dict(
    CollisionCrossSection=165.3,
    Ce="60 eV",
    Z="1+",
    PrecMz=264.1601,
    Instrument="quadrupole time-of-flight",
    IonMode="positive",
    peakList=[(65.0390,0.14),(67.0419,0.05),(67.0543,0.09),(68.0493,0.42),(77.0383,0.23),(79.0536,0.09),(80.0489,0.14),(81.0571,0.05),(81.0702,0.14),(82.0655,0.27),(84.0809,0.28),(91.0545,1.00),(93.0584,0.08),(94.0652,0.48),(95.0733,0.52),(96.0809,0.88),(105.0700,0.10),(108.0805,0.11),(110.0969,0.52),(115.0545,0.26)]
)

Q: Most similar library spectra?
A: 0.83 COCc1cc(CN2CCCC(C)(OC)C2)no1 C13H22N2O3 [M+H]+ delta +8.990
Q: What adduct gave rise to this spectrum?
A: [M+H]+
Q: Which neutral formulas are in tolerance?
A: C8H21N7OS (0.0 ppm), C15H21NO3 (+2.6 ppm), C13H23F2NS (+3.4 ppm); 8 CHNOPSFCl formulas within 10 ppm
Q: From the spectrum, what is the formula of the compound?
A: C15H21NO3
Q: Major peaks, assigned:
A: 110.0969 C7H12N+; 96.0809 C6H10N+; 91.0545 C7H7+
Q: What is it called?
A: 3-methyl-1-[2-(3-methylphenoxy)ethyl]pyrrolidine-3-carboxylic acid
Q: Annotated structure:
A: O(CCN1CCC(C)(C(=O)O)C1)c1cccc(C)c1
